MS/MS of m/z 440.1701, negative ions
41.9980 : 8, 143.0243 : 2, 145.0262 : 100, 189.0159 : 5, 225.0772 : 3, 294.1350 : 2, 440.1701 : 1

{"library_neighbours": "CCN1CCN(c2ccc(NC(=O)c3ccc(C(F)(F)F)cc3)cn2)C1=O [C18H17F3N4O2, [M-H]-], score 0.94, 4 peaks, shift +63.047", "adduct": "[M-H]-", "formula": "C23H22F3N5O", "fragments": "225.0772 C12H9N4O-, 41.9980 CNO-", "diagnostic_ions": "41.9980 = cyanate", "groups": "amide; tertiary amine; benzene ring; piperazine; trifluoromethyl", "smiles": "c1(C(F)(F)F)ccc(C(=O)Nc2cccc(-c3ccc(N4CCN(C)CC4)nn3)c2)cc1", "instrument": "Orbitrap ID-X", "collision_energy": "NCE 60%"}
